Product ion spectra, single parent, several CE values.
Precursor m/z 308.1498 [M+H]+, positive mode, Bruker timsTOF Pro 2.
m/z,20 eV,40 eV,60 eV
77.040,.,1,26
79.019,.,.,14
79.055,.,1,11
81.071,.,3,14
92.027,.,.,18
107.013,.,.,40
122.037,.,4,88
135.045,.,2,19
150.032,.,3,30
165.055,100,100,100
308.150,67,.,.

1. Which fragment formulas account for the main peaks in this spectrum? 165.055 C9H9O3+, 135.045 C8H7O2+, 122.037 C7H6O2+, 92.027 C6H4O+, 81.071 C6H9+, 79.055 C6H7+, 79.019 C5H3O+, 77.040 C6H5+
2. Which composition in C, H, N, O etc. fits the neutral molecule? C16H21NO5
3. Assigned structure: COc1ccc(C(=O)NC2CCC(C(=O)O)CC2)c(OC)c1
